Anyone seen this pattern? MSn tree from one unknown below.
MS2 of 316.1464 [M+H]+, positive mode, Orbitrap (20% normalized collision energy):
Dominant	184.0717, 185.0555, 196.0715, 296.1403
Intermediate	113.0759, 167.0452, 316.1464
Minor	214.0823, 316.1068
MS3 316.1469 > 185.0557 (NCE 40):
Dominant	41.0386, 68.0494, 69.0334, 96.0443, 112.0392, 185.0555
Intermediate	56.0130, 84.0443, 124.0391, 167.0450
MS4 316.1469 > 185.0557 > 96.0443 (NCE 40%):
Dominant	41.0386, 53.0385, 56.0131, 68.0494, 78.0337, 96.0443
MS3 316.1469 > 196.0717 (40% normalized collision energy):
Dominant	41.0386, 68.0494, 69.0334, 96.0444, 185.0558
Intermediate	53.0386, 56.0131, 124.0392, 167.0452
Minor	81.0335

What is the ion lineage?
C14H20F2N3O3+ -(C6H10F2)-> C8H10N3O3+
Question: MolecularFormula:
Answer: C14H19F2N3O3
Question: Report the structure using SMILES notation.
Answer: O=C1NC(=O)C2CN(C(=O)NCC3CCCCC3(F)F)CC12
